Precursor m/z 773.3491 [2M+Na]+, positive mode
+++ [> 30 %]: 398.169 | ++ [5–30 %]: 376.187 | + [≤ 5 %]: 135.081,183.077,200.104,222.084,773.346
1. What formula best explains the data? C19H25N3O5
2. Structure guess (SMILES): CCN1CCN(CC(=O)NC(CC(=O)OC)c2ccc(C)cc2)C(=O)C1=O
3. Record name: methyl 3-[2-(4-ethyl-2,3-dioxopiperazin-1-yl)acetamido]-3-(4-methylphenyl)propanoate
4. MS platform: Bruker timsTOF Pro 2
5. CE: 20/40/60 eV combined
6. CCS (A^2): 270.5
